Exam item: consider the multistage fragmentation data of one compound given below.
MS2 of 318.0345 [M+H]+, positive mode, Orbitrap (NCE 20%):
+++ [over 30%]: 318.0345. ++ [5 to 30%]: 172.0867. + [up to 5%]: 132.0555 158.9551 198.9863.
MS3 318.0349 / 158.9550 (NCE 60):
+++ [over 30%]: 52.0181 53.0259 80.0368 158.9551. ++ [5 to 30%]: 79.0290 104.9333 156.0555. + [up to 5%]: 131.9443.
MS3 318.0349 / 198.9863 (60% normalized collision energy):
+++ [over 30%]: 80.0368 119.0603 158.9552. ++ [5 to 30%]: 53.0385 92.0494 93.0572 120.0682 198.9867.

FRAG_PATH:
C13H13BrN5+, minus C9H9N3 gives C4H4BrN2+
C13H13BrN5+, minus C6H5N3 gives C7H8BrN2+
{"formula": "C13H12BrN5", "smiles": "N#Cc1cc(N2CC(Cn3cc(Br)cn3)C2)ccn1"}
